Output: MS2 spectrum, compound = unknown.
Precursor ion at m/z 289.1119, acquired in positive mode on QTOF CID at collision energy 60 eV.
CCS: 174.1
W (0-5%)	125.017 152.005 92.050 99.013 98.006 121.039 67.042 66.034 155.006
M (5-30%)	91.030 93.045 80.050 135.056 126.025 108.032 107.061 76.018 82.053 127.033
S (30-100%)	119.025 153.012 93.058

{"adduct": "[M+H]+", "neutral_mass": "288.1045", "fragments": "153.012 C6H5N2OS+, 119.025 C6H3N2O+, 93.058 C6H7N+, 93.045 C5H5N2+, 91.030 C5H3N2+", "formula": "C14H16N4OS", "rdbe": "9", "smiles": "CCSc1ccc(NC(=O)NCc2ccncc2)cn1"}
